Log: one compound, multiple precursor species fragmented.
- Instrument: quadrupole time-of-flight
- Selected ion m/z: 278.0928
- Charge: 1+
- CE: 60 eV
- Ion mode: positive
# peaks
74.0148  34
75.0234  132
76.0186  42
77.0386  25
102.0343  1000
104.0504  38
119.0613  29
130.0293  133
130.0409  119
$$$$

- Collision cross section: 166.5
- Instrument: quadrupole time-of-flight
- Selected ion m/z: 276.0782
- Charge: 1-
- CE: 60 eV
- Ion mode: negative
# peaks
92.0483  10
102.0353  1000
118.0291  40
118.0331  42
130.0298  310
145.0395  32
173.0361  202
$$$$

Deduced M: 277.0855 from 278.0928 as [M+H]+; 277.0855 from 276.0782 as [M-H]-.
- What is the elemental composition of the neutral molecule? C16H11N3O2
- Major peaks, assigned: from the [M-H]- precursor, 173.0361 C9H5N2O2-; 145.0395 C8H5N2O-; 130.0298 C8H4NO-; 118.0291 C7H4NO-; 102.0353 C7H4N-
- Compound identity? 4-cyano-N-(2-oxo-2,3-dihydro-1H-indol-5-yl)benzamide
- Top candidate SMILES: c1cc(C#N)ccc1C(=O)Nc1ccc2c(c1)CC(=O)N2
